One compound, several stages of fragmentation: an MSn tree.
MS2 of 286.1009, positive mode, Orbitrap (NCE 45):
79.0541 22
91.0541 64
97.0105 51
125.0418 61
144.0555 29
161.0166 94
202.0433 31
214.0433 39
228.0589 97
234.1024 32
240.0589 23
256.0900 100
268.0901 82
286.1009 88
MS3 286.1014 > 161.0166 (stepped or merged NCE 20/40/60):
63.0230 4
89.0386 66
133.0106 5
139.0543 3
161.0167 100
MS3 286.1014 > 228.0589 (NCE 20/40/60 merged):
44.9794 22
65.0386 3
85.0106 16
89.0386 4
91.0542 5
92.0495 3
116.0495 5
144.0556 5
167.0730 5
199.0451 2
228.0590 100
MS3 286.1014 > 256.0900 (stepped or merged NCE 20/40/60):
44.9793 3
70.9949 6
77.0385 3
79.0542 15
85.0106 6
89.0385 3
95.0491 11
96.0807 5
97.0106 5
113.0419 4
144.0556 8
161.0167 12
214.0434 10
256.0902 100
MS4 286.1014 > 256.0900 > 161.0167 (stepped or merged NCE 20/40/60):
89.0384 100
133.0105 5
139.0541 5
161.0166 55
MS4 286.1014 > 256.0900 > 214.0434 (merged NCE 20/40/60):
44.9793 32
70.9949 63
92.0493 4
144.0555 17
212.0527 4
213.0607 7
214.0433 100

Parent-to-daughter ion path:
C15H16N3OS+ -(C3H6O)-> C12H10N3S+
C15H16N3OS+ -(CH2O)-> C14H14N3S+ -(C3H6)-> C11H8N3S+
Adduct: [M+H]+
Formula: C15H15N3OS
Smiles: c1ccc2c(-c3nc(C4CCOCC4)cs3)n[nH]c2c1
